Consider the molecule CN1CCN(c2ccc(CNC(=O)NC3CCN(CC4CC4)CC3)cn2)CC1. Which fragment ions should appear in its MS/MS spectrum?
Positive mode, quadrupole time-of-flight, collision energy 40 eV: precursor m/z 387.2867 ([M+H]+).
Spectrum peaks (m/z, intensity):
strong (>30%): 190.1344 [C11H16N3+]
medium (5-30%): 121.0768 [C7H9N2+] 133.0764 [C8H9N2+] 138.1284 [C9H16N+] 147.0923 [C9H11N2+] 161.1078 [C10H13N2+] 176.0833 [C9H10N3O+] 178.1341 [C10H16N3+] 181.1343 [C10H17N2O+]
weak (<5%): 98.0848 [C5H10N2+] 106.0659 [C7H8N+] 134.0841 [C8H10N2+]
